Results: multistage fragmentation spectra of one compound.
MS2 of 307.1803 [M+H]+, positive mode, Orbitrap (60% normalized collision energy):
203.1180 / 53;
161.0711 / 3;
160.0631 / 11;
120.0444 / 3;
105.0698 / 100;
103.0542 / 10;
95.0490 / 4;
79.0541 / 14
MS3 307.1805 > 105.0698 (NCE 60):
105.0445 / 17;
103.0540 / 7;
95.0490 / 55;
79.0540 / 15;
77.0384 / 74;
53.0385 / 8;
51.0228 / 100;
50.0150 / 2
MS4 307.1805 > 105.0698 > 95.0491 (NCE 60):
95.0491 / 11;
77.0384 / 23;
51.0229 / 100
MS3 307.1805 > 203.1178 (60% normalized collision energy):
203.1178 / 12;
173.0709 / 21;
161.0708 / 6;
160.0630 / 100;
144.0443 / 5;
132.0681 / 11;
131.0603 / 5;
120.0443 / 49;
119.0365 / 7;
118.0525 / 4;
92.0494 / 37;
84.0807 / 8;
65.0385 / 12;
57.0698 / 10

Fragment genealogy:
C20H23N2O+ -(C12H14N2O)-> C8H9+
C20H23N2O+ -(C8H8)-> C12H15N2O+
1. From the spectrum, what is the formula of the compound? C20H22N2O
2. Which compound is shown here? 2-butyl-3-(2-phenylethyl)-4(3H)-quinazolinone
3. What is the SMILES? CCCCc1nc2ccccc2c(=O)n1CCc1ccccc1
